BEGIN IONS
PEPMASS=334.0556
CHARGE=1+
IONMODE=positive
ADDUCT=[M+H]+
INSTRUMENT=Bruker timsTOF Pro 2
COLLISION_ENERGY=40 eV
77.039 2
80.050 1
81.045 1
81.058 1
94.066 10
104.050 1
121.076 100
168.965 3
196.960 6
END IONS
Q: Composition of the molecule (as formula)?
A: C15H16BrN3O
Q: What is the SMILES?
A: c1c(C)cc(C(=O)NC2CCc3cn[nH]c3C2)cc1Br
Q: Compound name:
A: 3-bromo-5-methyl-N-(4,5,6,7-tetrahydro-1H-indazol-6-yl)benzamide
